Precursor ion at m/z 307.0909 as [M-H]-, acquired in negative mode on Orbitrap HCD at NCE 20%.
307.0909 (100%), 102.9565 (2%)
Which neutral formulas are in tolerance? C18H16N2OS (-0.5 ppm), C10H18ClFN6S (-1.4 ppm), C14H19ClF2O3 (-2.9 ppm), C13H16F4N2S (+3.7 ppm), C20H17ClO (+4.5 ppm); 23 CHNOPSFCl formulas within 5 ppm. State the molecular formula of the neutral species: C18H16N2OS.
